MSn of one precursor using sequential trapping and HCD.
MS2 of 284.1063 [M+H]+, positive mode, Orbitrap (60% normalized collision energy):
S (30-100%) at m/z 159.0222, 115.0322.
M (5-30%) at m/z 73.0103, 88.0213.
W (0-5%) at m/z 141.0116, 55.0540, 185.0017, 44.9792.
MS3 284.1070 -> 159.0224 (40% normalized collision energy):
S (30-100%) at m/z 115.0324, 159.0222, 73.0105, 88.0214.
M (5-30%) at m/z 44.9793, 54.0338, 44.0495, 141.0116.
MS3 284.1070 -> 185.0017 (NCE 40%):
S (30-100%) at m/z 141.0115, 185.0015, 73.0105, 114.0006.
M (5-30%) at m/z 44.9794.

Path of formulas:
C12H18N3O3S+ -(C7H11NO)-> C5H7N2O2S+
C12H18N3O3S+ -(C6H13N)-> C6H5N2O3S+
- Write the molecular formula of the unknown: C12H17N3O3S
- Predicted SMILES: CCOC(=O)c1sc(NC(=O)NCC2CC2)nc1C
